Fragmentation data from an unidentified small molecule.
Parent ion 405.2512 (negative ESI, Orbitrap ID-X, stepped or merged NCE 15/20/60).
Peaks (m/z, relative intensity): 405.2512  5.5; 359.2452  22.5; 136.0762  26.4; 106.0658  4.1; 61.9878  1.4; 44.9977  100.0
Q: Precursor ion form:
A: [M+HCOO]-
Q: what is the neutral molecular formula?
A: C20H32N4O2
Q: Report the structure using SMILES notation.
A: C1(NC(=O)Nc2cccc(COC)c2)CCN(C2CCN(C)CC2)CC1
